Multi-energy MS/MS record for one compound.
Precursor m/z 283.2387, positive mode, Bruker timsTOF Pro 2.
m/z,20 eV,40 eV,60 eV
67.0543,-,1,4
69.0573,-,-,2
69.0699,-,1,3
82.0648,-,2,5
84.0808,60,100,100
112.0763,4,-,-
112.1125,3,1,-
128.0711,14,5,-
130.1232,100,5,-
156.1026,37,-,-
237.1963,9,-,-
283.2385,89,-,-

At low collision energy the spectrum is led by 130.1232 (C7H16NO+); at high energy, 84.0808 (C5H10N+) takes over.
{"adduct": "[M+H]+", "fragments": "156.1026 C8H14NO2+, 130.1232 C7H16NO+, 128.0711 C6H10NO2+, 84.0808 C5H10N+", "formula": "C16H30N2O2", "smiles": "CCOC1CCCN(C(=O)NCC2CCCC(C)C2)C1"}
